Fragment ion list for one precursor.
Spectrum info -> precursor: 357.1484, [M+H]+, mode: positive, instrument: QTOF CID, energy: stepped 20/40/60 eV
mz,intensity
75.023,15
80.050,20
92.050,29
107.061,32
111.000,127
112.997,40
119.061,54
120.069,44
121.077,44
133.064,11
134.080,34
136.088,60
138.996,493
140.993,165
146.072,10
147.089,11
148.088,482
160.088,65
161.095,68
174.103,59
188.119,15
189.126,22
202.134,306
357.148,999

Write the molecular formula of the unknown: C19H21ClN4O. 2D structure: O=C(NCC1CCCN1c1ncnc2c1CCC2)c1ccccc1Cl.
